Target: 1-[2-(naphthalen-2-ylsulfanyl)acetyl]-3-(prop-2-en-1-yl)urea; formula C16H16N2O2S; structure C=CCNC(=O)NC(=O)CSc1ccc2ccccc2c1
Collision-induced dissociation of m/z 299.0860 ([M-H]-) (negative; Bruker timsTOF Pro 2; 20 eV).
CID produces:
159.0267 24
173.0429 8
216.0487 100
299.0884 3
